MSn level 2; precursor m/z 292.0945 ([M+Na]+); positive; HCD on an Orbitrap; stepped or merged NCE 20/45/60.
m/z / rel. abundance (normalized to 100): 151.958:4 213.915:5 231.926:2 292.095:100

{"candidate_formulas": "C16H15NO3 (+0.3 ppm), C8H17ClFN5O2 (-0.7 ppm), C9H15N7OS (-2.2 ppm), C11H16ClN5O (+3.5 ppm); 12 CHNOPSFCl formulas within 5 ppm", "formula": "C16H15NO3"}
